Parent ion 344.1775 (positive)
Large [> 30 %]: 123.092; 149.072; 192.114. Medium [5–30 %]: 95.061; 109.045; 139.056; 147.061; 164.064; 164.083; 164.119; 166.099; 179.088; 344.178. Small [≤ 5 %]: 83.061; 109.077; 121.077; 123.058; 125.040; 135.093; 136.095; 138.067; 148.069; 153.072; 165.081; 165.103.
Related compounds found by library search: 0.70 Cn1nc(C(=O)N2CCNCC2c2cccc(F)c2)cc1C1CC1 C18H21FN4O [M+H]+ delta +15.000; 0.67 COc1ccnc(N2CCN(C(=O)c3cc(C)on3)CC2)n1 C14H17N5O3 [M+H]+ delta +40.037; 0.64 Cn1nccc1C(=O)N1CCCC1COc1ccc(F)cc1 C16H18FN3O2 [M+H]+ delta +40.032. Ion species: [M+H]+. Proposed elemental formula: C19H22FN3O2. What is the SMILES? COc1ccc(C2CC(NC(=O)c3cc(C4CC4)nn3C)C2)cc1F. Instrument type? Bruker timsTOF Pro 2. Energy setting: 40 eV. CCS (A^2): 198.7.
